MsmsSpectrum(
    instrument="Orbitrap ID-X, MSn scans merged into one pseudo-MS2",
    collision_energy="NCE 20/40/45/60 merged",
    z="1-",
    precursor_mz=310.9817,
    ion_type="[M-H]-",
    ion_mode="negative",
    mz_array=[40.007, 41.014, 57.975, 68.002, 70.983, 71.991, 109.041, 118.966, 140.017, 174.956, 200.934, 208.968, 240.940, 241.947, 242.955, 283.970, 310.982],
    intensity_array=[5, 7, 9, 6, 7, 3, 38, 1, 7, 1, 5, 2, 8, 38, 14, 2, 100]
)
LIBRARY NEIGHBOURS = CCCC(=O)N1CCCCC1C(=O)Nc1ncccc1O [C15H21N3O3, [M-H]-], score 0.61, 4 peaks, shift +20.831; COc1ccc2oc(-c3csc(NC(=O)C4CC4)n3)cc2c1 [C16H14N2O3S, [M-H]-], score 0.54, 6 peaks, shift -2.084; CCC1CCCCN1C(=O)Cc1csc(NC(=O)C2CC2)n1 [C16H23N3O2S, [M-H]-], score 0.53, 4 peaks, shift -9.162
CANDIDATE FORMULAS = C13H10Cl2N2OS (-0.4 ppm), C9H13O6PS2 (-0.4 ppm), C10H4F4O7 (-1.1 ppm), C10H6FN4O3PS (+2.4 ppm), C10H5ClN4O6 (-2.5 ppm); 44 CHNOPSFCl formulas within 5 ppm
FORMULA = C13H10Cl2N2OS
FRAGMENTS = 242.955 C9H5Cl2N2S-; 241.947 C9H4Cl2N2S-; 240.940 C9H3Cl2N2S-
SMILES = O=C(Nc1nc(-c2ccc(Cl)c(Cl)c2)cs1)C1CC1
